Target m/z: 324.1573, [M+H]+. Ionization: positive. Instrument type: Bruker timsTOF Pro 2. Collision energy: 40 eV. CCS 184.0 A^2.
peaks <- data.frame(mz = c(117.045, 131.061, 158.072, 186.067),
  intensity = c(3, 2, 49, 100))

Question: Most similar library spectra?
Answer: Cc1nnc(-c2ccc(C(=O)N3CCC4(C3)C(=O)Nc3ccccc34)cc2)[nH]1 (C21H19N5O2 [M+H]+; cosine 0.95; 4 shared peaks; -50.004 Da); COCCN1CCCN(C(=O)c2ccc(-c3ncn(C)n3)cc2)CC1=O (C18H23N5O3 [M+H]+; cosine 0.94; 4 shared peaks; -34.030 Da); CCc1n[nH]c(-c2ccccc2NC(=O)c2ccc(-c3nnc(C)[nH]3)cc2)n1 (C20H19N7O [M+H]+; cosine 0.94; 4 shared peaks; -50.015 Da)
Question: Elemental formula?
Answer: C16H17N7O
Question: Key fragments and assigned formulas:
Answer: 186.067 C10H8N3O+; 158.072 C9H8N3+
Question: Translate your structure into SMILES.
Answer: Cn1cnc(-c2ccc(C(=O)Nc3nnc4n3CCCC4)cc2)n1
